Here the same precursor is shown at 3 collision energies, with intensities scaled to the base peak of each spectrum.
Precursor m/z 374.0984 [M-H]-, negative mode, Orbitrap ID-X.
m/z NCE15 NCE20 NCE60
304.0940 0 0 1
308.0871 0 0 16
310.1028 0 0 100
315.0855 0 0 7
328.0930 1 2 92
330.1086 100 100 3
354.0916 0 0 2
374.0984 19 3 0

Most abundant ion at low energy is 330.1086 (C22H14F2N-); at high energy it is 310.1028 (C22H13FN-).
Question: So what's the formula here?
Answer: C23H15F2NO2
Question: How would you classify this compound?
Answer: Quinolines and derivatives / Phenylquinolines
Question: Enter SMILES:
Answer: c1(C)c(-c2ccc(-c3ccccc3F)cc2)nc2ccc(F)cc2c1C(=O)O
Question: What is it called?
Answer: Brequinar
